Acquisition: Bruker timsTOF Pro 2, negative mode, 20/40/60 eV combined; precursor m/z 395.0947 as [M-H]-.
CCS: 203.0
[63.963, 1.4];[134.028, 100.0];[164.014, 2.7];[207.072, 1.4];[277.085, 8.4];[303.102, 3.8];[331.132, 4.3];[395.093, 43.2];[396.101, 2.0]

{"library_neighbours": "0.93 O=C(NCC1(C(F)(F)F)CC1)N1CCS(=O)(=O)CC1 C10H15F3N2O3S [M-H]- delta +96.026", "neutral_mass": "396.1023", "formula": "C17H21ClN4O3S", "fragments": "331.132 C17H20ClN4O-, 303.102 C15H16ClN4O-, 277.085 C13H14ClN4O-, 134.028 C4H8NO2S-", "smiles": "C(=O)(Nc1cnn(-c2ccccc2Cl)c1C(C)C)N1CCS(=O)(=O)CC1", "name": "N-[1-(2-chlorophenyl)-5-(propan-2-yl)-1H-pyrazol-4-yl]-1,1-dioxo-1lambda6-thiomorpholine-4-carboxamide"}
